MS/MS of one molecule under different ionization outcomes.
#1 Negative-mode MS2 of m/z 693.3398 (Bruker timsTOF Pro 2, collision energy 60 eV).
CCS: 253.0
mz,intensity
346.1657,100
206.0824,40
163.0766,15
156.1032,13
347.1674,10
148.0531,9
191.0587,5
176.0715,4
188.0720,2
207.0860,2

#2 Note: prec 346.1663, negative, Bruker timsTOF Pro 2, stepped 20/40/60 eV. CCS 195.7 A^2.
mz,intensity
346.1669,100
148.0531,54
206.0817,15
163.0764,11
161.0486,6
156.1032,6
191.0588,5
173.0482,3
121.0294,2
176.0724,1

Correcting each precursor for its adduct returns 347.1735 from 693.3398 as [2M-H]-, 347.1736 from 346.1663 as [M-H]-.
formula	C19H25NO5
fragments	from the [M-H]- precursor, 206.0817 C11H12NO3-, 163.0764 C10H11O2-, 161.0486 C9H7NO2-, 156.1032 C8H14NO2-, 148.0531 C9H8O2-
smiles	COc1ccc2c(c1)CC(C(=O)NCC1(C(=O)O)CCCCC1)CO2
